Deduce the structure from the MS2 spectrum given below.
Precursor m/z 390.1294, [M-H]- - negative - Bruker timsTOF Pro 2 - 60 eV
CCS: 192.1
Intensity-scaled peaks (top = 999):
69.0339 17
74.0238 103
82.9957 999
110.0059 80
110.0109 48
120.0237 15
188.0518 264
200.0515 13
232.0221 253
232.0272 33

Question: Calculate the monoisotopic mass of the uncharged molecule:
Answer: 391.1366
Question: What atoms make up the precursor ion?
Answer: C19H21FN3O3S-
Question: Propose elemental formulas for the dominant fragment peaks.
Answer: 188.0518 C11H7FNO-; 82.9957 C4H3S-; 74.0238 C2H4NO2-
Question: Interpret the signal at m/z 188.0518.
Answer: C11H7FNO-
Question: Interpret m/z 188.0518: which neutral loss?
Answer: C8H14N2O2S
Question: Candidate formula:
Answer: C19H22FN3O3S
Question: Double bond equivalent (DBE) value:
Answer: 10
Question: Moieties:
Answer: amide, tertiary amine, benzene ring, pyrrolidine, thiophene, aryl fluoride
Question: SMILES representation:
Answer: c1(C(NC(=O)CN2CCC(OCC(N)=O)C2)c2cccs2)ccc(F)cc1
